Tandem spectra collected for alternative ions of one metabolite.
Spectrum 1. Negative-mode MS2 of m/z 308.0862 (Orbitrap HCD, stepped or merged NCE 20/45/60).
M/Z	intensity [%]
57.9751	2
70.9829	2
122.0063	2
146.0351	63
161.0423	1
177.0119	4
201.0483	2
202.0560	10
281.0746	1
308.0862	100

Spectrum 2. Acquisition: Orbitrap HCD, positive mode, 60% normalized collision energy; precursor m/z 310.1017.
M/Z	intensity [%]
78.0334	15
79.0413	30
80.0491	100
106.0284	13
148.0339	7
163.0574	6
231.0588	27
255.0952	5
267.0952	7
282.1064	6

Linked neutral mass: 309.0935 from 308.0862 as [M-H]-; 309.0944 from 310.1017 as [M+H]+
Molecular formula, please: C17H15N3OS
Fragment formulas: from the [M+H]+ precursor, 231.0588 C12H11N2OS+, 106.0284 C6H4NO+, 80.0491 C5H6N+, 79.0413 C5H5N+, 78.0334 C5H4N+
Which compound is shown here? N-[4-(3,4-dimethylphenyl)-1,3-thiazol-2-yl]pyridine-4-carboxamide
Connectivity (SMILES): Cc1ccc(-c2csc(NC(=O)c3ccncc3)n2)cc1C
